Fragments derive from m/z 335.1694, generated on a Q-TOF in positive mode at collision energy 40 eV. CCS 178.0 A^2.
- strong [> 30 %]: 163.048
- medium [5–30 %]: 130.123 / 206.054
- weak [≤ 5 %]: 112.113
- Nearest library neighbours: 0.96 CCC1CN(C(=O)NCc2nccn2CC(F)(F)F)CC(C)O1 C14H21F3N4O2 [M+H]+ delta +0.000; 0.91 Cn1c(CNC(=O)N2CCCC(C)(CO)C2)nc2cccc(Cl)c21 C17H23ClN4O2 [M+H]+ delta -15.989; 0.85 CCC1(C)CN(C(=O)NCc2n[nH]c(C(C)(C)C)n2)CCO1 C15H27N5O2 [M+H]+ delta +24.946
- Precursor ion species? [M+H]+
- Which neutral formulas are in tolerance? C15H25F2N2O2P (-0.1 ppm), C14H21F3N4O2 (+1.4 ppm), C17H23FN4S (-1.9 ppm); 38 CHNOPSFCl formulas within 10 ppm
- what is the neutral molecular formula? C14H21F3N4O2
- Substructure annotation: urea, morpholine, imidazole, trifluoromethyl
- Any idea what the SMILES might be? CC1CN(C(=O)NCc2nccn2CC(F)(F)F)CC(C)(C)O1
- Record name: 2,2,6-trimethyl-N-{[1-(2,2,2-trifluoroethyl)-1H-imidazol-2-yl]methyl}morpholine-4-carboxamide
